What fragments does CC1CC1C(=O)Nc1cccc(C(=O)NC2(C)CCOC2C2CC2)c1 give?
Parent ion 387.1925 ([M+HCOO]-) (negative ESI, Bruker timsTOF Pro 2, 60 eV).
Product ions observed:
ABUNDANT: [259.146 92.051 174.092]
LESS ABUNDANT: [98.061 135.056 341.187 173.085 117.045 134.062 217.099 199.087]
LOW ABUNDANCE: [134.049 189.103 231.112 81.035 120.045]
